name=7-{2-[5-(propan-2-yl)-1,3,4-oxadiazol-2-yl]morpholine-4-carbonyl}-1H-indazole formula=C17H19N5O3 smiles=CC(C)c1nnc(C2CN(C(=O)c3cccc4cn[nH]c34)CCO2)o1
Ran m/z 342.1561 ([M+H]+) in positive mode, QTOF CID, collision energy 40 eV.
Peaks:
S over 30% at m/z 145.040.
M 5 to 30% at m/z 90.035, 117.046.
Ion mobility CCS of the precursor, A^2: 180.1
